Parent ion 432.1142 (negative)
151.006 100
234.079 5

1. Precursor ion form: [M-H]-
2. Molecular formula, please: C19H18ClF2N7O
3. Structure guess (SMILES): O=C(Nc1c(F)cccc1F)N1CCN(Cc2nnnn2-c2ccc(Cl)cc2)CC1
4. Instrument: Orbitrap ID-X
5. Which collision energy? NCE 30
